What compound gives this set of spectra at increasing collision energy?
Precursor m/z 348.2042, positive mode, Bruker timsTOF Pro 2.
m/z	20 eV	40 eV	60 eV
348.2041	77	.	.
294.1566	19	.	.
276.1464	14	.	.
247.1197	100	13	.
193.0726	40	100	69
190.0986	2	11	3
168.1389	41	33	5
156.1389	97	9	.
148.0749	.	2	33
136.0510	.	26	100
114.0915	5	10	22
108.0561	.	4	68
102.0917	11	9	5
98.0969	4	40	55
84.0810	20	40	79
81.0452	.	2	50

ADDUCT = [M+H]+
FRAGMENTS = 294.1566 C13H20N5O3+; 276.1464 C13H18N5O2+; 247.1197 C12H15N4O2+; 193.0726 C8H9N4O2+; 168.1389 C10H18NO+; 156.1389 C9H18NO+; 114.0915 C6H12NO+; 102.0917 C5H12NO+
FORMULA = C17H25N5O3
SMILES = O=c1n(C)c(=O)c2nc(CN3CCCC(OCC4CC4)C3)[nH]c2n1C
